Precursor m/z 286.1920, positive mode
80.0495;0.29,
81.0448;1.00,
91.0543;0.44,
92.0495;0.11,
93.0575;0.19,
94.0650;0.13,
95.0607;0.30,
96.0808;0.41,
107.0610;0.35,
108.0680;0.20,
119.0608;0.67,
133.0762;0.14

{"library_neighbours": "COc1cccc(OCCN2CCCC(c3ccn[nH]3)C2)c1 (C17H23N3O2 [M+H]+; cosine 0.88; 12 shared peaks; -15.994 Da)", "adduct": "[M+H]+", "candidate_formulas": "C9H25ClFN7 (+1.1 ppm), C17H23N3O (+2.1 ppm), C16H28ClNO (-4.3 ppm), C10H20FN9 (+7.6 ppm); 11 CHNOPSFCl formulas within 10 ppm", "formula": "C17H23N3O", "smiles": "Cc1cccc(OCCN2CCCC(c3ccn[nH]3)C2)c1", "instrument": "Bruker timsTOF Pro 2", "collision_energy": "60 eV", "ccs": "172.5"}
